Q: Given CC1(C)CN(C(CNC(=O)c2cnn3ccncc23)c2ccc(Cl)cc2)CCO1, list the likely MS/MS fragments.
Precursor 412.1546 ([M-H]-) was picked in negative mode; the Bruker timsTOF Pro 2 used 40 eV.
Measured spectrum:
Major [>30%]: [118.041 [C6H4N3-]]
Moderate [5-30%]: [150.012 [C8H5ClN-] / 152.028 [C8H7ClN-] / 152.034 / 173.048 [C8H5N4O-]]
